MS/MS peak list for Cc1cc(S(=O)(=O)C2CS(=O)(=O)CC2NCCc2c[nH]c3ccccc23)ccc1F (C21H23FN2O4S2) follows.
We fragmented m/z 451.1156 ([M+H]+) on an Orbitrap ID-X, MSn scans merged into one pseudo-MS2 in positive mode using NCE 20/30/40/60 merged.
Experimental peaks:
Abundant, over 30%: 144.081 [C10H10N+]
Less abundant, 5 to 30%: 115.054 [C9H7+] 117.070 132.081 [C9H10N+] 143.073 [C10H9N+] 91.054 [C7H7+] 117.057 [C8H7N+] 89.038 [C7H5+]
Low abundance, up to 5%: 145.065 77.039 [C6H5+] 65.038 63.023 126.046 [C10H6+] 116.062 142.065 [C10H8N+] 90.046 [C7H6+]
